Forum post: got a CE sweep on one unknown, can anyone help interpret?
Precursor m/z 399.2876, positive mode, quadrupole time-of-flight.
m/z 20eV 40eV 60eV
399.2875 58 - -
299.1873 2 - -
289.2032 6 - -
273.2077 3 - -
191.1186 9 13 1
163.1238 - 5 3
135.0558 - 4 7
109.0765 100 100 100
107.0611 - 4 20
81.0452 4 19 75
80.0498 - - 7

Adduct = [M+H]+
Fragments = 191.1186 C11H15N2O+, 109.0765 C6H9N2+, 107.0611 C6H7N2+, 81.0452 C4H5N2+
Formula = C22H34N6O
Smiles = CCn1cc(CN2CCCN(C(=O)c3cnn(CC(C)C)c3C3CC3)CC2)cn1
